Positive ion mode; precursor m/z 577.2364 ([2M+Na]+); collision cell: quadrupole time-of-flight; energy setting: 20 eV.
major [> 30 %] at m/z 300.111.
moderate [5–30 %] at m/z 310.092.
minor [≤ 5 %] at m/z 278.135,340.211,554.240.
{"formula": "C14H16FN3O2"}
